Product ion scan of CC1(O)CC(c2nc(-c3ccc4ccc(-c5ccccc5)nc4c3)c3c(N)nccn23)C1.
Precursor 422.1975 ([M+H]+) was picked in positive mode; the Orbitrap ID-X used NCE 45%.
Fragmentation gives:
m/z | RelativeIntensity | annotation
206.097 | 2 | C15H12N+
310.121 | 8 | 
311.129 | 17 | C20H15N4+
362.165 | 2 | 
364.156 | 100 | C23H18N5+
372.137 | 2 | C25H16N4+
387.161 | 10 | C26H19N4+
404.187 | 40 | C26H22N5+
422.198 | 22 | C26H24N5O+
